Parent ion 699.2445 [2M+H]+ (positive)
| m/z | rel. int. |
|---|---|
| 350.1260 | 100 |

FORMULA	C18H15N5O3
RDBE	14
INSTRUMENT	Bruker timsTOF Pro 2
COLLISION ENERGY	20 eV
CCS	263.1
